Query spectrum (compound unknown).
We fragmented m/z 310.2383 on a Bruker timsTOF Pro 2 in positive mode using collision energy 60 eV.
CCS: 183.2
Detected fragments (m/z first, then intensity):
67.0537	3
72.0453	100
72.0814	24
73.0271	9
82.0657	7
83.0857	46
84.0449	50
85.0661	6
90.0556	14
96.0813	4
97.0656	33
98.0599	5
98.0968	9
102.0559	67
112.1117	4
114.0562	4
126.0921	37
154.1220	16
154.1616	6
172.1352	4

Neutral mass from [M+H]+: 310.2383 - 1.0073 = 309.2310 Da.
Formula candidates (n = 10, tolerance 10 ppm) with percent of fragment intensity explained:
C18H31NO3 +2.0 ppm, 94%
C12H32N5O2P +5.4 ppm, 68%
C11H28FN7O2 +7.0 ppm, 68%
Best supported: C18H31NO3, mass error +2.0 ppm, RDBE 4.
Interpretation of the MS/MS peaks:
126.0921 C7H12NO+, loss of C11H20O2
98.0968 C6H12N+, loss of C12H20O3
97.0656 C6H9O+, loss of C12H23NO2
83.0857 C6H11+, loss of C12H21NO3
82.0657 C5H8N+, loss of C13H24O3
73.0271 C3H5O2+, loss of C15H27NO
72.0814 C4H10N+, loss of C14H22O3
Fragments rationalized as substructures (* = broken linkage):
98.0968 *N(*)C1CCCCC1
83.0857 *C1CCCCC1
73.0271 *OCCC(*)=O
72.0814 *N(*)CC1CC1
The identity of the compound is C1CCCCC1N(CC1CC1)C(=O)CCOC1CCOCC1, formula C18H31NO3.
